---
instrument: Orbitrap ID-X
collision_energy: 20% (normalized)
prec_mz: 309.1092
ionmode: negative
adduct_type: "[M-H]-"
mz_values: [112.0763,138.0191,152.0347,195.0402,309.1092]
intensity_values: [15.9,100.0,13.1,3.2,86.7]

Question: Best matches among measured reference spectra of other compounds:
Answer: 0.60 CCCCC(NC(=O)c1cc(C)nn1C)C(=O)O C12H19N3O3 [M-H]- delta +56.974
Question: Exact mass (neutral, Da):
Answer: 310.1165
Question: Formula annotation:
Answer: C14H18N2O6
Question: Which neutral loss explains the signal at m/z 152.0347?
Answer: C7H11NO3
Question: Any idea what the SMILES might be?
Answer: CC(C)(CCC(=O)O)NC(=O)COc1ccc([N+](=O)[O-])cc1
